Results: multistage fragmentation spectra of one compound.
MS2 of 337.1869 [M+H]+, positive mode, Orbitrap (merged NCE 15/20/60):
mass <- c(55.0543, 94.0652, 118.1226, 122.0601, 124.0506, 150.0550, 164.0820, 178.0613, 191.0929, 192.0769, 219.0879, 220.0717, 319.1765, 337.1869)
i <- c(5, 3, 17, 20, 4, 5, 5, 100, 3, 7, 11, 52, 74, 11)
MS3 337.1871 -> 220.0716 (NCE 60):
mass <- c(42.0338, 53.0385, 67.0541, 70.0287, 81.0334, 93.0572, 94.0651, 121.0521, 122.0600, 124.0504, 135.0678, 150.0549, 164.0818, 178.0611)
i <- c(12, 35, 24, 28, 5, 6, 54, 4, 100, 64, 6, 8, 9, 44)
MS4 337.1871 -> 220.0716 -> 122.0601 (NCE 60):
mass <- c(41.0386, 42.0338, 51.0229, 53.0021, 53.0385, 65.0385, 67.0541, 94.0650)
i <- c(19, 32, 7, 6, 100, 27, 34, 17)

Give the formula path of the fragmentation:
C16H25N4O4+ -(C6H15NO)-> C10H10N3O3+ -(C3H2N2O2)-> C7H8NO+
Question: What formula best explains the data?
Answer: C16H24N4O4
Question: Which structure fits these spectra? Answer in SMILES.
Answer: CCC(C)C(CO)NC(=O)CCc1c(C)[nH]c2cc(=O)[nH]n2c1=O
